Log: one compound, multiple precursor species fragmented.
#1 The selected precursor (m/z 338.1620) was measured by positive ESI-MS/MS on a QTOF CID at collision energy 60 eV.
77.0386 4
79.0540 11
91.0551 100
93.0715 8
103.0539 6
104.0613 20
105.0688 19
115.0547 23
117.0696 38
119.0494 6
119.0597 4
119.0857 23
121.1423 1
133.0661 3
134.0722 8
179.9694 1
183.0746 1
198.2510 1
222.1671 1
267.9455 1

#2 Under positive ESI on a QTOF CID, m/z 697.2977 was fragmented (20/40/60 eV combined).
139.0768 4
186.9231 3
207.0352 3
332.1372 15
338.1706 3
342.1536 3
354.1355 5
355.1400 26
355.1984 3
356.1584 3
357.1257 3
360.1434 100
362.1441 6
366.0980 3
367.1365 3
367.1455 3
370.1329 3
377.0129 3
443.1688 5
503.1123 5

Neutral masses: 337.1547 from 338.1620 as [M+H]+; 337.1542 from 697.2977 as [2M+Na]+.
FORMULA: C18H19N5O2
FRAGMENTS: from the [2M+Na]+ precursor, 360.1434 C18H19N5NaO2+
SMILES: COc1ccc(C)cc1C(C)NC(=O)c1ccccc1-n1cnnn1
NAME: N-[1-(2-methoxy-5-methylphenyl)ethyl]-2-(1H-1,2,3,4-tetrazol-1-yl)benzamide
